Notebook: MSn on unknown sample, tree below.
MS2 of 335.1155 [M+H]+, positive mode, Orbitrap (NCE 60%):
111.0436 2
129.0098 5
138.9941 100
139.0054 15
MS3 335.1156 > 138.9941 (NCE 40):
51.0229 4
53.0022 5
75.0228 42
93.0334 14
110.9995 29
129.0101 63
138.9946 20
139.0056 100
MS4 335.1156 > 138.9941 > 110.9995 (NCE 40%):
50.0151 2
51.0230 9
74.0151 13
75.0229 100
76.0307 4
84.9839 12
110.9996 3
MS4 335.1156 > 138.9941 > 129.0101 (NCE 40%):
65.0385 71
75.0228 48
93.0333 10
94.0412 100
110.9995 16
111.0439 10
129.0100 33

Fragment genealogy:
C17H20ClN2O3+ -(C10H16N2O2)-> C7H4ClO+ -(CO)-> C6H4Cl+
Formula	C17H19ClN2O3
Smiles	CC12CCC(C(=O)N(NC(=O)c3ccccc3Cl)C1=O)C2(C)C
